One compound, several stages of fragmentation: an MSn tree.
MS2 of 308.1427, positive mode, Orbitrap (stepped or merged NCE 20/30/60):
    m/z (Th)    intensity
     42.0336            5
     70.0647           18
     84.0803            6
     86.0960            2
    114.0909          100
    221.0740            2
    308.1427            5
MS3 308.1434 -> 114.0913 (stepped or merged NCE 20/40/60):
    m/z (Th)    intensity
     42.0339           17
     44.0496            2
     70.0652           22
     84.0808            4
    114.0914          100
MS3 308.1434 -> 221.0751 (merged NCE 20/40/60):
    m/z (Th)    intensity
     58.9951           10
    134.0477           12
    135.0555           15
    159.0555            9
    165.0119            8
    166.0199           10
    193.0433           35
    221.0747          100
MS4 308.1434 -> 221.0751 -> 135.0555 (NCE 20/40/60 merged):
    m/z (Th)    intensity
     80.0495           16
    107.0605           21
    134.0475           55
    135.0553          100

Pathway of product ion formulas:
C15H22N3O2S+ -(C9H10N2OS)-> C6H12NO+
C15H22N3O2S+ -(C4H9NO)-> C11H13N2OS+ -(C4H6S)-> C7H7N2O+
ADDUCT	[M+H]+
FORMULA	C15H21N3O2S
NAME	Fabomotizole
SMILES	CCOc1ccc2nc(SCCN3CCOCC3)[nH]c2c1
